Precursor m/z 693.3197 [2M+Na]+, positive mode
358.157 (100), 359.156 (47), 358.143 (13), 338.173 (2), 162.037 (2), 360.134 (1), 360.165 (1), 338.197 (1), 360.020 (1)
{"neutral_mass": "335.1645", "formula": "C17H22FN3O3", "instrument": "Bruker timsTOF Pro 2", "collision_energy": "60 eV", "ccs": "249.7"}
